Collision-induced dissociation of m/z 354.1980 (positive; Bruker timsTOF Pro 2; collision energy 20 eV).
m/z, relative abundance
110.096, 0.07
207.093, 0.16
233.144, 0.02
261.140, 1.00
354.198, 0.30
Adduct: [M+H]+
Formula: C21H24FN3O
Fragments: 261.140 C15H18FN2O+; 207.093 C11H12FN2O+; 110.096 C7H12N+
Smiles: O=C1C(N2CCC(Nc3ccccc3)CC2)CCN1c1ccccc1F
Name: 1-(2-fluorophenyl)-3-[4-(phenylamino)piperidin-1-yl]pyrrolidin-2-one
